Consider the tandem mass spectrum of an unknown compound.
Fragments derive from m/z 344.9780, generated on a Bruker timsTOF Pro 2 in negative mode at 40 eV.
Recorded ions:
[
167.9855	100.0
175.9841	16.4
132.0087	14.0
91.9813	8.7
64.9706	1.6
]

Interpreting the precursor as [M-H]- gives M = 344.9780 + 1.0073, i.e. 345.9853 Da.
Even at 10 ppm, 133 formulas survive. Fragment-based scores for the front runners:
C12H11ClN2O4S2 +1.2 ppm, 100%
C11H11N2O5PS2 +1.7 ppm, 100%
C10H4F6N2O3S +1.7 ppm, 100%
C15H4F2N2O4S -2.0 ppm, 100%
The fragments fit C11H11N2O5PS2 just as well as C12H11ClN2O4S2, but the true formula is C12H11ClN2O4S2 (+1.2 ppm, RDBE 8).
Fragment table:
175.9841 C5H6NO2S2-, loss of C7H4ClNO2
167.9855 C7H3ClNO2-, loss of C5H7NO2S2
132.0087 C7H2NO2-, loss of C5H8ClNO2S2
91.9813 CH2NO2S-, loss of C11H8ClNO2S
Structure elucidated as N(C)S(=O)(=O)c1csc(C(=O)Nc2ccc(Cl)cc2O)c1; its formula is C12H11ClN2O4S2.
